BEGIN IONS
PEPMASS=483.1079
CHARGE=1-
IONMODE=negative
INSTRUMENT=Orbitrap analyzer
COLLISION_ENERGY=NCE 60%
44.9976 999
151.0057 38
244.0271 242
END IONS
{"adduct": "[M+HCOO]-", "candidate_formulas": "C15H18F4N6O3S (-0.1 ppm), C22H19ClN4O4 (+0.5 ppm), C18H28FO5PS2 (-0.6 ppm), C10H21F3N8O4S2 (+4.0 ppm); 143 CHNOPSFCl formulas within 5 ppm", "formula": "C22H19ClN4O4", "fragments": "244.0271 C12H7ClN3O-", "groups": "amide, methoxy, aniline nitrogen, benzene ring, pyridine, aryl chloride", "name": "2-{4-[(4-chloro-3-[1,3]oxazolo[4,5-b]pyridin-2-ylanilino)methyl]-2-methoxyphenoxy}acetamide", "smiles": "c1(-c2nc3ncccc3o2)cc(NCc2ccc(OCC(N)=O)c(OC)c2)ccc1Cl"}
